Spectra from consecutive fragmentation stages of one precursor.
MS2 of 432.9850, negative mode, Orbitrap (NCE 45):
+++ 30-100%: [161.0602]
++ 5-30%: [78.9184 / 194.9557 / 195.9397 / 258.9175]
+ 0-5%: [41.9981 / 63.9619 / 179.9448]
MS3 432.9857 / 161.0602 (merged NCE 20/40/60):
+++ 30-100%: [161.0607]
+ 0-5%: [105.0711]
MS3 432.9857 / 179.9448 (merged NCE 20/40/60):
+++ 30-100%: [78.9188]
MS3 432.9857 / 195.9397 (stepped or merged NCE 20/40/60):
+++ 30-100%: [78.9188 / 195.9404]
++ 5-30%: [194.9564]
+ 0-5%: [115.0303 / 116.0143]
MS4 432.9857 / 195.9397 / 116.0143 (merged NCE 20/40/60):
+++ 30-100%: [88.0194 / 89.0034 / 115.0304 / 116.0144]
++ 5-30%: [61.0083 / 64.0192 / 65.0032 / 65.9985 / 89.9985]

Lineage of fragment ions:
C18H14BrN2O4S-, minus C8H5BrN2O2S gives C10H9O2-
C18H14BrN2O4S-, minus C11H11NO4S gives C7H3BrN-
Adduct	[M-H]-
Formula	C18H15BrN2O4S
Smiles	C1Oc2cc(C)c(C)cc2C1C(=O)NS(=O)(=O)c1cc(Br)cc(C#N)c1
